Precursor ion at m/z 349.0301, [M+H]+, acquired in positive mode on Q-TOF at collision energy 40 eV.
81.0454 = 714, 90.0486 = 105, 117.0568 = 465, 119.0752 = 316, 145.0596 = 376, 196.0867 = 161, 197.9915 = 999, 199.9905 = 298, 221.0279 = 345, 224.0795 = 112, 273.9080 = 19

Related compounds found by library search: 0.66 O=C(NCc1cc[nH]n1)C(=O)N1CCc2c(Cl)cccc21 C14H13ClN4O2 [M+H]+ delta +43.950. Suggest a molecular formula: C14H13BrN4O2. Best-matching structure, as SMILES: c1(CNC(=O)C(=O)N2CCc3ccc(Br)cc32)cc[nH]n1.
